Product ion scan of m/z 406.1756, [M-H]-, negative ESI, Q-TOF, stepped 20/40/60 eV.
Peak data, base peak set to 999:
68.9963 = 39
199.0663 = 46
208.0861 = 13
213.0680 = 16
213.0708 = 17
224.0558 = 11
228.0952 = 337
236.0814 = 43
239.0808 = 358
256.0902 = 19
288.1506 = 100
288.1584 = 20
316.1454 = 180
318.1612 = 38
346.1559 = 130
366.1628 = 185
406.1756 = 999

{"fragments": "366.1628 C21H21FN3O2-, 346.1559 C21H20N3O2-, 239.0808 C12H10F3N2-", "formula": "C21H24F3N3O2", "groups": "amide; benzene ring; pyrazole; trifluoromethyl", "smiles": "Cc1cc(C)n(-c2ccc(CNC(=O)C3CC34CCOCC4)c(C(F)(F)F)c2)n1"}
